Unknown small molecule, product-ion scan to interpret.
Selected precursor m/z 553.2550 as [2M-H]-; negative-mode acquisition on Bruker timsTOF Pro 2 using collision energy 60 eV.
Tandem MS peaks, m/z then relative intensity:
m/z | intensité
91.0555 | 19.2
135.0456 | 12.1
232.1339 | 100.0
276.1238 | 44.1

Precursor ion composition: C30H37N2O8-
Ion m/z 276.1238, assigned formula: C15H18NO4-
Suggest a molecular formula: C15H19NO4
Groups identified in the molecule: carboxylic acid; amide; benzene ring
Tentative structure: CC1(NC(=O)Cc2cccc(C(=O)O)c2)CCOCC1
